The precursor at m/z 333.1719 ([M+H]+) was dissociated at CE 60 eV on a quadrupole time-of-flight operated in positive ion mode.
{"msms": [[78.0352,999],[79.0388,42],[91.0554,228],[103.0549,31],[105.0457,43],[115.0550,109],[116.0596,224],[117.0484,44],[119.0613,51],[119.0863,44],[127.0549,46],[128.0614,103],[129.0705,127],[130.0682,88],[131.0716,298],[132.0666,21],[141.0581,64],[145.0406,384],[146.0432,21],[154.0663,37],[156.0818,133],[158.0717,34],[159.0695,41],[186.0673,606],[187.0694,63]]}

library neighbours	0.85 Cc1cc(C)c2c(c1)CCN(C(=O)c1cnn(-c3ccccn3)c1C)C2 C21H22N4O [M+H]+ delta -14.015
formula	C20H20N4O
fragments	186.0673 C10H8N3O+, 156.0818 C11H10N+, 145.0406 C8H5N2O+, 129.0705 C10H9+, 128.0614 C10H8+, 115.0550 C9H7+, 91.0554 C7H7+, 78.0352 C5H4N+
smiles	Cc1cccc2c1CCN(C(=O)c1cnn(-c3ccccn3)c1C)C2
